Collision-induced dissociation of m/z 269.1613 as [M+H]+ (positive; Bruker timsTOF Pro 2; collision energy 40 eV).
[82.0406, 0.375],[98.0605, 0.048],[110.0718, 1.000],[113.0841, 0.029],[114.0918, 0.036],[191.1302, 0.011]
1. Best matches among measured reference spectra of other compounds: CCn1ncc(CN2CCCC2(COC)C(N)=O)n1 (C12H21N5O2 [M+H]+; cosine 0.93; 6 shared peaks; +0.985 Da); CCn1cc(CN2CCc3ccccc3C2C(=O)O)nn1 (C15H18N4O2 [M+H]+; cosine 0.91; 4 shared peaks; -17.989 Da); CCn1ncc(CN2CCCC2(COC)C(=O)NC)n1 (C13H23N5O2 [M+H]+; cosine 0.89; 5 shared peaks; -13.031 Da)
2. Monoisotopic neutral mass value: 268.1535
3. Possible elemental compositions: C12H20N4O3 (+1.8 ppm), C7H21ClN8O (+5.0 ppm), C12H20F4N2 (-8.3 ppm), C12H23ClF2N2 (+8.4 ppm); 10 CHNOPSFCl formulas within 10 ppm
4. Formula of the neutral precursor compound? C12H20N4O3
5. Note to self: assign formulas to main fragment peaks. 110.0718 C5H8N3+, 98.0605 C5H8NO+, 82.0406 C3H4N3+
6. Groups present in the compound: carboxylic acid; methoxy; tertiary amine; pyrrolidine
7. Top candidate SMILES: CCn1ncc(CN2CCCC2(COC)C(=O)O)n1
